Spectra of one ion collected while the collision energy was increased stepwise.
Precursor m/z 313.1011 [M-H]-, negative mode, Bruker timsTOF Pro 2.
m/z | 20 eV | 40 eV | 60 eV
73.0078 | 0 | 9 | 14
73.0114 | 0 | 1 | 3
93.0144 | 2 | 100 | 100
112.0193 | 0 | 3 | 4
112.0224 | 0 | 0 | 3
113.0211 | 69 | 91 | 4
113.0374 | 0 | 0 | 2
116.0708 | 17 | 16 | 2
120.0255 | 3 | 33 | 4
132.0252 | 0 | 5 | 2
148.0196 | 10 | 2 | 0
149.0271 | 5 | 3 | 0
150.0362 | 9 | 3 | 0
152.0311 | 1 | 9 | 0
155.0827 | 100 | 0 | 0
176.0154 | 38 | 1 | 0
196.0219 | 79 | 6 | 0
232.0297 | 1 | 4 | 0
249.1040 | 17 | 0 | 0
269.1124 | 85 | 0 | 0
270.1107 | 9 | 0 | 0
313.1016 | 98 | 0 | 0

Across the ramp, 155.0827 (C7H11N2O2-) is the base peak at the low end and 93.0144 (C6H2F-) at the high end.
1. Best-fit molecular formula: C14H16F2N2O4
2. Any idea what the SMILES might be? CC(C)N(CC(=O)O)C(=O)CNC(=O)c1ccc(F)cc1F
